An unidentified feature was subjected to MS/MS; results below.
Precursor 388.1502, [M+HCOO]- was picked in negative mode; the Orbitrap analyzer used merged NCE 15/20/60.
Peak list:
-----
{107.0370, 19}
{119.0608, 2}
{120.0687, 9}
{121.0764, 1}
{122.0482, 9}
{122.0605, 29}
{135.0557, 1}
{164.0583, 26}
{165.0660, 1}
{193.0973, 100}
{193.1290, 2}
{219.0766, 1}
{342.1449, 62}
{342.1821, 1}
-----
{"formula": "C18H21N3O4", "smiles": "CCOC(=O)c1cc(NC(=O)Nc2cccc(OC)c2)c(C)nc1C"}
